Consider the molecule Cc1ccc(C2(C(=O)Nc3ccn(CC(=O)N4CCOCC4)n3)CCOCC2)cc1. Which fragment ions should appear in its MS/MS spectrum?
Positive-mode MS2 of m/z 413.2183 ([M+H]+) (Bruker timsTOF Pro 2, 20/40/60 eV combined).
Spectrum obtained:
413.219 : 100 C22H29N4O4+, 175.113 : 43 C12H15O+, 105.070 : 27 C8H9+, 211.120 : 26 C9H15N4O2+, 145.102 : 22 C11H13+, 117.070 : 21 C9H9+, 119.086 : 19 C9H11+, 131.086 : 15 C10H11+, 157.102 : 10 C12H13+, 142.078 : 6 C11H10+,
147.081 : 5 C10H11O+, 91.055 : 4 C7H7+, 96.056 : 4 C4H6N3+, 115.055 : 4 C9H7+, 130.078 : 3 C10H10+, 129.070 : 2 C10H9+
